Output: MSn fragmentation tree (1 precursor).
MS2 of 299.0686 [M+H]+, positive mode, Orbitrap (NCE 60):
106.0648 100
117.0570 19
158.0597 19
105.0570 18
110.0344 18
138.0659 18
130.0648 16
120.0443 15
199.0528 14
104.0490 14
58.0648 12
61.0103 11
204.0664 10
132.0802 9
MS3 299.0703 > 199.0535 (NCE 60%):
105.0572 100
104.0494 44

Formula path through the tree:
C12H15N2O5S+ -(C4H4O3)-> C8H11N2O2S+
Q: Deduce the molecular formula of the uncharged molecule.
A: C12H14N2O5S
Q: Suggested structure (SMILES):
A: CNS(=O)(=O)c1ccc(N2CC(C(=O)O)CC2=O)cc1
